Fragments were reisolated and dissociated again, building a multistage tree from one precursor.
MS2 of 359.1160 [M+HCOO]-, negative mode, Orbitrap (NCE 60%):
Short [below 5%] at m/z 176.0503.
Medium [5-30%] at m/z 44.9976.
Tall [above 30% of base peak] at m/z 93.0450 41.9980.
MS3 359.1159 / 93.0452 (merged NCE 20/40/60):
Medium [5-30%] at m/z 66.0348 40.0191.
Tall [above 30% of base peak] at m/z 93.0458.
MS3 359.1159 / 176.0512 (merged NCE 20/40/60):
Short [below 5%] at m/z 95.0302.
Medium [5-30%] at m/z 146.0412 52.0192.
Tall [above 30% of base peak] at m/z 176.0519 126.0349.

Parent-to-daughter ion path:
C17H16FN4O4-, minus C12H11FN2O4 gives C5H5N2-
C17H16FN4O4-, minus C7H9N3O3 gives C10H7FNO-
{"formula": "C16H15FN4O2", "smiles": "O=C(Nc1ccccn1)NC1CC(=O)N(c2ccc(F)cc2)C1"}
